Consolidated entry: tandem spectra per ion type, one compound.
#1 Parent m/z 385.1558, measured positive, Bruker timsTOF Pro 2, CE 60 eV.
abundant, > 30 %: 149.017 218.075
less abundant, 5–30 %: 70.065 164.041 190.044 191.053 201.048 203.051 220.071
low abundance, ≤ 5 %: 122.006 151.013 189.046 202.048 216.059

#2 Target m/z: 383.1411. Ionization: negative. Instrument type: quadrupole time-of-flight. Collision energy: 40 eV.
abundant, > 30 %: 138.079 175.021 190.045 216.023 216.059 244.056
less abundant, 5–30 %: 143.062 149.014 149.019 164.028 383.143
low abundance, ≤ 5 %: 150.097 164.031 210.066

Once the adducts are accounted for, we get 384.1485 from 385.1558 as [M+H]+, 384.1484 from 383.1411 as [M-H]-.
formula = C17H20N8OS
fragments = from the [M-H]- precursor, 244.056 C12H10N3OS-; 216.059 C11H10N3S-; 216.023 C10H6N3OS-; 190.045 C9H8N3S-; 138.079 C5H8N5-
smiles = Cc1cc2c(N3CCCC3C(=O)N3CCC(c4nn[nH]n4)C3)ncnc2s1
